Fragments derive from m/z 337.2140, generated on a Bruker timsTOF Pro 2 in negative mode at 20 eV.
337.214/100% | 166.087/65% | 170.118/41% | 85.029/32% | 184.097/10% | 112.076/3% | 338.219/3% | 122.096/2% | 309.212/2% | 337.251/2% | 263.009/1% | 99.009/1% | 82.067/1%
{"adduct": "[M-H]-", "formula": "C18H30N2O4", "groups": "amide; morpholine", "smiles": "CC(=O)NC1(C(=O)N2CC(C)(C)OC3(CCOC3)C2)CCCCC1", "name": "N-(1-{7,7-dimethyl-2,6-dioxa-9-azaspiro[4.5]decane-9-carbonyl}cyclohexyl)acetamide"}
